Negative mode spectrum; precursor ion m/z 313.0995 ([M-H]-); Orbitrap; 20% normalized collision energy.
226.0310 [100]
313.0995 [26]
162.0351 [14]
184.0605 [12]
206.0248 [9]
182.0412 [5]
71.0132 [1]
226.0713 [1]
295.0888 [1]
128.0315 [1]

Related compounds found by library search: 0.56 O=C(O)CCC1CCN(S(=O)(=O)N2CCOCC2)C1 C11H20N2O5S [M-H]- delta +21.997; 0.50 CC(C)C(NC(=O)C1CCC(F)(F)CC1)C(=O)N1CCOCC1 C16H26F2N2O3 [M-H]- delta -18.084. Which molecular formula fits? C14H16F2N2O4. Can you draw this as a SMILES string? O=C(CC(C(=O)O)N1CCOCC1)Nc1ccc(F)cc1F. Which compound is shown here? 4-((2,4-difluorophenyl)amino)-2-morpholino-4-oxobutanoic acid.
